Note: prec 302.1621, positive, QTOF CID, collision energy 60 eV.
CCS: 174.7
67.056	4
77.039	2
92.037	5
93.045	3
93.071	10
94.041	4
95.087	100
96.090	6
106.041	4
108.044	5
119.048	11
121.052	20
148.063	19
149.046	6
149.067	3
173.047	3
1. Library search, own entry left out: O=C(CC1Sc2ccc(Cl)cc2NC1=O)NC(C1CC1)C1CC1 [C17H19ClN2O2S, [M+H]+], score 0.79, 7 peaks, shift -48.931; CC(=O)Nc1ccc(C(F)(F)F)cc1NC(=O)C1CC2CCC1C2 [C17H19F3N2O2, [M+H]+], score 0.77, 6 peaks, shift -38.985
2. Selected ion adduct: [M+H]+
3. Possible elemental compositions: C15H19N5O2 (+3.2 ppm), C15H27NOS2 (+4.7 ppm), C10H25FN3O4P (-6.1 ppm), C11H25ClFN3O3 (-6.7 ppm); 22 CHNOPSFCl formulas within 10 ppm
4. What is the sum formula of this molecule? C15H19N5O2
5. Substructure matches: methoxy, pyrimidine
6. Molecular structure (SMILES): COCc1ncc(-c2noc(C3CC4CCC3C4)n2)c(N)n1
